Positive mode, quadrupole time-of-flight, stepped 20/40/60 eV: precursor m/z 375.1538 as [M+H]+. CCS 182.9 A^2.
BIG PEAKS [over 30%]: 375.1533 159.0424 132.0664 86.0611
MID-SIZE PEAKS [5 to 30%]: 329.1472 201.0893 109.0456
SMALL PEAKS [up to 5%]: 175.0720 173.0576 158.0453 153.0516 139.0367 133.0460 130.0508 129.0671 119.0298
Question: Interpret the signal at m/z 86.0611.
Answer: C4H8NO+
Question: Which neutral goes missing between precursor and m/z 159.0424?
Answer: C9H16N2O4
Question: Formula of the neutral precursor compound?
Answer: C17H21F3N2O4
Question: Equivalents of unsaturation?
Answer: 7
Question: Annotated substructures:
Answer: carboxylic acid; urea; benzene ring; morpholine; trifluoromethyl
Question: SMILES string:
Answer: CC(C)C(NC(=O)N1CCOC(C(=O)O)C1)c1ccc(C(F)(F)F)cc1
